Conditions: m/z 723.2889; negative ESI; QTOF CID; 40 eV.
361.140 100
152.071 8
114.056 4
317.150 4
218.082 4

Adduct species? [2M-H]-. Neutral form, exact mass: 362.1478. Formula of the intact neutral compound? C18H22N2O6. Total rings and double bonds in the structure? 9. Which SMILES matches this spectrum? COc1ccc(N2CC(C(=O)N3CCCC3C(=O)O)CC2=O)c(OC)c1.
